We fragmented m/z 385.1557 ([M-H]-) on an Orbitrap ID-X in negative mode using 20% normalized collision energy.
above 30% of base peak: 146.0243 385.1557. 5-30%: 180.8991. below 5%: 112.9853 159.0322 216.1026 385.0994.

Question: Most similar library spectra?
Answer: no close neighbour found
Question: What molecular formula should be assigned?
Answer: C24H22N2O3
Question: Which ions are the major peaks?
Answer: 216.1026 C13H14NO2-; 159.0322 C9H5NO2-; 146.0243 C8H4NO2-
Question: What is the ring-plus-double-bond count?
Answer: 15
Question: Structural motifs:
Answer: amide, imide, benzene ring
Question: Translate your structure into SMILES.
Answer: CC(C)CC(C(=O)Nc1ccc2ccccc2c1)N1C(=O)c2ccccc2C1=O
